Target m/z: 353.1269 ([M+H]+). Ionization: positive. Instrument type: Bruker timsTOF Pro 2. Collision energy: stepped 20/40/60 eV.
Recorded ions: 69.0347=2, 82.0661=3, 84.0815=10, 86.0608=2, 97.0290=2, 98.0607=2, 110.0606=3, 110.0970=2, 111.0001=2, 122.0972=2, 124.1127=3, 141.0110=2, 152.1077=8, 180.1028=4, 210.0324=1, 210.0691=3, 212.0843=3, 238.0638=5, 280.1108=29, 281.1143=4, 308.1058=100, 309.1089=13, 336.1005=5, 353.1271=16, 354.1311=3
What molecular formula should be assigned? C17H21ClN2O4. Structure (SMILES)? NC(=O)C1CCC(C(=O)N2CCC(Oc3ccccc3Cl)CC2)O1. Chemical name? rac-(2R,5S)-5-[4-(2-chlorophenoxy)piperidine-1-carbonyl]oxolane-2-carboxamide.
